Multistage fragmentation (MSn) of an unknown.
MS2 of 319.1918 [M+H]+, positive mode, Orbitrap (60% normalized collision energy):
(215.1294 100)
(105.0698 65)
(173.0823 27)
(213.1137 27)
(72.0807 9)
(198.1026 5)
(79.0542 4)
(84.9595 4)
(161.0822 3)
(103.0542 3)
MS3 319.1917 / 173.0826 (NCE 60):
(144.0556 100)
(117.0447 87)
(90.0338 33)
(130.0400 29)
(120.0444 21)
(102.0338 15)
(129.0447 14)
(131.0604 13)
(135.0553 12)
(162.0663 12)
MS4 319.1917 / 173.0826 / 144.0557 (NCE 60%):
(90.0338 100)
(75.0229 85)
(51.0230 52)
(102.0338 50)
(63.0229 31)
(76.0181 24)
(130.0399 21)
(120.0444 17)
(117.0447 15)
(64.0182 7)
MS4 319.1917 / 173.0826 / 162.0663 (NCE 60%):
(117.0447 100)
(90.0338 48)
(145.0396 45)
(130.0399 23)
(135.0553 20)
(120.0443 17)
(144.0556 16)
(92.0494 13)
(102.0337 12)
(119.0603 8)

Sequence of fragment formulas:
C20H23N4+, minus C11H14 gives C9H9N4+, minus CH3N gives C8H6N3+
Q: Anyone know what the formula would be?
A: C20H22N4
Q: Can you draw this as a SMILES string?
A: CC(Nc1nc(N2CCCC2)nc2ccccc12)c1ccccc1
Q: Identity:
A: importazole
